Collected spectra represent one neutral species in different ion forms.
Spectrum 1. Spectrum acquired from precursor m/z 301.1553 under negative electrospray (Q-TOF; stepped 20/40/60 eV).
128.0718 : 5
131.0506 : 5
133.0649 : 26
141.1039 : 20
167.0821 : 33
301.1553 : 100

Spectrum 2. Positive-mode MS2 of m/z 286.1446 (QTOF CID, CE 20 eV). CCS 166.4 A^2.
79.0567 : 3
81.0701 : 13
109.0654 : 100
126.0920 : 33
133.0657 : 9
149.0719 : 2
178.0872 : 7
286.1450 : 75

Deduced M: 302.1626 from 301.1553 as [M-H]-; 302.1639 from 286.1446 as [M+H-NH3]+.
What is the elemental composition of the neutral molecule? C17H22N2O3
Determine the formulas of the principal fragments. from the [M+H-NH3]+ precursor, 178.0872 C10H12NO2+; 133.0657 C9H9O+; 126.0920 C7H12NO+; 109.0654 C7H9O+; 81.0701 C6H9+
Annotation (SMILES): C1COc2ccccc2C1C(=O)NC1CCCCC1C(N)=O
